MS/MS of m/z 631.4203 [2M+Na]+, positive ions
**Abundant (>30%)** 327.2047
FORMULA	C18H28N2O2
FRAGMENTS	327.2047 C18H28N2NaO2+
INSTRUMENT	Bruker timsTOF Pro 2
COLLISION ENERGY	40 eV
CCS	245.4
